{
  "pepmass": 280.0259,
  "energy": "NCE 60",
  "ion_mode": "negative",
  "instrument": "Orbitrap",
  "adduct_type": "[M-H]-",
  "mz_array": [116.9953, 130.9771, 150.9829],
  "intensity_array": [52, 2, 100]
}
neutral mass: 281.0333
formula: C10H10F3NO3S
rdbe: 5
groups: carboxylic acid, amide, thiophene, trifluoromethyl
smiles: CN(CCC(=O)O)C(=O)c1ccsc1C(F)(F)F
